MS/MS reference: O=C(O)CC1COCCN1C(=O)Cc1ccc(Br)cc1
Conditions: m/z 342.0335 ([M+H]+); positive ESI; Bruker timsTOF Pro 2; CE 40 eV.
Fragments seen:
[86.060, 79],
[90.046, 2],
[128.071, 3],
[146.082, 15],
[168.965, 100]
